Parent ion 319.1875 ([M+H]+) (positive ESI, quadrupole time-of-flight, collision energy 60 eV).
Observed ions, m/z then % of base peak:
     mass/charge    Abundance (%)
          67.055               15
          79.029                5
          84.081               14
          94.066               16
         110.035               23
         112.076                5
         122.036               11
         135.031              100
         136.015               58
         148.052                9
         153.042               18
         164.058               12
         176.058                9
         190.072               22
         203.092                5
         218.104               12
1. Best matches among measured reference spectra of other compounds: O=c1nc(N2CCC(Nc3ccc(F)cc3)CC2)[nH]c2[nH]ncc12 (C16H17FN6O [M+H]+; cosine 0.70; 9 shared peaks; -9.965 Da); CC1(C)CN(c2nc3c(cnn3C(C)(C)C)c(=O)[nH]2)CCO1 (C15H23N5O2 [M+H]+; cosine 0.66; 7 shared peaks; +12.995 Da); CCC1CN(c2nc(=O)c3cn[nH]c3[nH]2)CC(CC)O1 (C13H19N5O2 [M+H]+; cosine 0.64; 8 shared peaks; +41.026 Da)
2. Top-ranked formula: C15H22N6O2
3. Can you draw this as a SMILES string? CC(C)(C)n1ncc2c(=O)[nH]c(N3CCCC(C(N)=O)C3)nc21
